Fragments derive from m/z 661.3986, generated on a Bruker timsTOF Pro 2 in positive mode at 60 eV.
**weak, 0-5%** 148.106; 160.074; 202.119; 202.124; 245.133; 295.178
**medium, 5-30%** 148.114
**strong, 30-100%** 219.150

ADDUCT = [2M+H]+
FORMULA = C19H26N2O3
FRAGMENTS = 219.150 C13H19N2O+; 202.124 C13H16NO+; 160.074 C10H10NO+
RDBE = 8
SMILES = Cc1cc(C)c(N2CCC(NC(=O)C3(O)CCCC3)C2=O)c(C)c1
